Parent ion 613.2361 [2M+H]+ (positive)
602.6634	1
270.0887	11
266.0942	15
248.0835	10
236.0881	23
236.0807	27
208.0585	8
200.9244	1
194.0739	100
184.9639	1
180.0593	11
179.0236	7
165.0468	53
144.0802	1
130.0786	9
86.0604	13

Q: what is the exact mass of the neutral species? 306.1135. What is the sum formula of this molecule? C16H19ClN2O2. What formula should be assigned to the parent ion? C32H39Cl2N4O4+. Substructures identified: amide, benzene ring, pyrrolidine, aryl chloride. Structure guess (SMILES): CC(=O)N1CC(C(=O)N2CCCC2c2ccccc2Cl)C1. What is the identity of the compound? 1-{3-[2-(2-chlorophenyl)pyrrolidine-1-carbonyl]azetidin-1-yl}ethan-1-one. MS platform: Bruker timsTOF Pro 2. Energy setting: 60 eV. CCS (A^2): 239.2.
